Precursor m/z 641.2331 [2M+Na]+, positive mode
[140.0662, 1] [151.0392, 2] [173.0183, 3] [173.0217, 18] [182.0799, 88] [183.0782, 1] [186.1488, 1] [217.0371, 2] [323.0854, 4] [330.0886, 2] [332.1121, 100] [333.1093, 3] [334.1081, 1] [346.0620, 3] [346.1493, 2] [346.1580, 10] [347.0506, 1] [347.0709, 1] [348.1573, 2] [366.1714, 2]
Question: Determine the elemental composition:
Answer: C15H19NO6
Question: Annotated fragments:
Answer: 182.0799 C7H13NNaO3+; 173.0217 C8H6NaO3+
Question: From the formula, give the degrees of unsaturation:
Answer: 7
Question: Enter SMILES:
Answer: O=C(C(C)OC(=O)c1ccc(OC)cc1O)N1CCOCC1
Question: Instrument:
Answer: Bruker timsTOF Pro 2
Question: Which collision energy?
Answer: 20/40/60 eV combined
Question: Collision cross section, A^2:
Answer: 243.2
